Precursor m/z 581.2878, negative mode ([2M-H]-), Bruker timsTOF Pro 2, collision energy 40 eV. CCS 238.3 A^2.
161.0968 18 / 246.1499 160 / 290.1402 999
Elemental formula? C16H21NO4
Top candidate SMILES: CCC(NC(=O)c1cccc(OC2CCCC2)c1)C(=O)O
